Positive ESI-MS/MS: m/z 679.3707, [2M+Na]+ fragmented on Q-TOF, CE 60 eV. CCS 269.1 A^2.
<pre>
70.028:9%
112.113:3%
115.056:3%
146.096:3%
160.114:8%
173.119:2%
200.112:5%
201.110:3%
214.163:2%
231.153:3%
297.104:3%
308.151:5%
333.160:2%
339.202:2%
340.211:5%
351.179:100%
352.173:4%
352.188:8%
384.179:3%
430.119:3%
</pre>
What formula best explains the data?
C18H24N4O2
Determine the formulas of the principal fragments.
351.179 C18H24N4NaO2+; 70.028 C3H4NO+
Detected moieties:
amide, benzene ring, morpholine
Elucidated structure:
Cc1ccc(-n2nnc(C(=O)N3CCOC(C)C3)c2C(C)C)cc1
